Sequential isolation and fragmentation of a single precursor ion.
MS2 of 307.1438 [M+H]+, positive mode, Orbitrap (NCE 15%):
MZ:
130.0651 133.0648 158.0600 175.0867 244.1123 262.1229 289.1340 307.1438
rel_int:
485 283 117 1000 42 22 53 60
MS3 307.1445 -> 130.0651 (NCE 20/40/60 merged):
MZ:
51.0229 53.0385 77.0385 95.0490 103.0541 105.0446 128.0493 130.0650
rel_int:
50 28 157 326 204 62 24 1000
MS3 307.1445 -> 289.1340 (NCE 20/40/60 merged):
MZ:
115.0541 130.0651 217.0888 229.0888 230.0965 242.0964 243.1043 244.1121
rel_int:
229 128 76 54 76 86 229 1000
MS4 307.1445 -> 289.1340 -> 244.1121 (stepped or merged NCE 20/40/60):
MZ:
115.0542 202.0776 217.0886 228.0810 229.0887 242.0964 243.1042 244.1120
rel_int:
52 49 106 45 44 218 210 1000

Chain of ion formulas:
C19H19N2O2+ -(C10H11NO2)-> C9H8N+
C19H19N2O2+ -(H2O)-> C19H17N2O+ -(CH3NO)-> C18H14N+
Question: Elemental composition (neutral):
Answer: C19H18N2O2
Question: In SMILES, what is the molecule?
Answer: O=C(Cc1c[nH]c2ccccc12)NC1c2ccccc2CC1O
Question: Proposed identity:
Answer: N-[(1R,2S)-2-hydroxy-2,3-dihydro-1H-inden-1-yl]-2-(1H-indol-3-yl)acetamide
